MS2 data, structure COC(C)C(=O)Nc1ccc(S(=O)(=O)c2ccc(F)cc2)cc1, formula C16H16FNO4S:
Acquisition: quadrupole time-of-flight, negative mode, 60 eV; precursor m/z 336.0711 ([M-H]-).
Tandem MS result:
+++ > 30 %: [95.0302, 107.0376, 118.0303, 145.0536, 158.9923]
++ 5–30 %: [91.0430, 134.0245, 144.0459, 155.0047, 177.0799, 181.9917, 250.0340]
CCS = 180.3
